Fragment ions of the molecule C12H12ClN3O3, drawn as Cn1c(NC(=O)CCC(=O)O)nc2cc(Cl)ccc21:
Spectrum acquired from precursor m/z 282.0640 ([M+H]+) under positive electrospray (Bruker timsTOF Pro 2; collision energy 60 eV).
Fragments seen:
| peak_mz | Rel. Int. % | Ion |
| ---: | ---: | ---: |
| 167.0252 | 100 |  |
| 146.0722 | 38 | C8H8N3+ |
| 147.0797 | 37 |  |
| 182.0482 | 33 | C8H9ClN3+ |
| 132.0560 | 14 | C7H6N3+ |
| 105.0447 | 9 |  |
| 114.0112 | 7 |  |
| 130.0551 | 6 |  |
| 119.0604 | 6 |  |
| 173.0588 | 4 |  |
| 129.0454 | 4 | C8H5N2+ |
| 166.0306 | 4 |  |
| 193.0039 | 3 |  |
| 165.0218 | 3 | C8H6ClN2+ |
| 139.0067 | 3 |  |
| 141.0219 | 3 |  |
| 208.0268 | 3 | C9H7ClN3O+ |
| 130.0408 | 2 | C7H4N3+ |
CCS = 160.0
